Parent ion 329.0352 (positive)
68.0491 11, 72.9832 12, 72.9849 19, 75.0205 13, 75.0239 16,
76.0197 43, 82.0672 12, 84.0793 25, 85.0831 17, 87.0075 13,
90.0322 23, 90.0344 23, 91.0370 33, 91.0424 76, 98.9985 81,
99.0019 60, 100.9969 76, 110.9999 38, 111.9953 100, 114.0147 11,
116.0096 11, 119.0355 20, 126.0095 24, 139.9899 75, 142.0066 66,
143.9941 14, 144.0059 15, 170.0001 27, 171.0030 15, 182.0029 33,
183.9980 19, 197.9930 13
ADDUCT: [M+H-H2O]+
NEUTRAL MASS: 346.0390
FORMULA: C13H15ClN2O5S
SMILES: c12cc(Cl)c(S(=O)(=O)N3CCC3(C)CO)cc1OCC(=O)N2
INSTRUMENT: Bruker timsTOF Pro 2
COLLISION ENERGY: 60 eV
CCS: 168.0
